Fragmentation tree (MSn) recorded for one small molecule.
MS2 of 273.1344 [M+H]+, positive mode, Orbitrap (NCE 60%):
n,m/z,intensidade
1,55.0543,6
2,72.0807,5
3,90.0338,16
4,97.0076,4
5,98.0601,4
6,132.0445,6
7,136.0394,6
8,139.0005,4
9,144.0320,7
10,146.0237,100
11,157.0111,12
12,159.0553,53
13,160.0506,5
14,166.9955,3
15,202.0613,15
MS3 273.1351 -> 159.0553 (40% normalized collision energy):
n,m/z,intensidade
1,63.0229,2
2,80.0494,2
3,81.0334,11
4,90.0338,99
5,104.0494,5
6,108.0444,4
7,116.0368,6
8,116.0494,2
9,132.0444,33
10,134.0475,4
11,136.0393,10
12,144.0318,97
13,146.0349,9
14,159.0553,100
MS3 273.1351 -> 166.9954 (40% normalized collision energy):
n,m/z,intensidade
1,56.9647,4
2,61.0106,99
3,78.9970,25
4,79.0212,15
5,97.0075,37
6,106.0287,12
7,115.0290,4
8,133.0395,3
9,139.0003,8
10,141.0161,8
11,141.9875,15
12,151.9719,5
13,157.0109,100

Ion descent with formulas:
C14H17N4O2+ -(C5H10N2O)-> C9H7N2O+
Question: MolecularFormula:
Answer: C14H16N4O2
Question: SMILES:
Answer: Cc1nnc(-c2ccc(NC(=O)N3CCCC3)cc2)o1
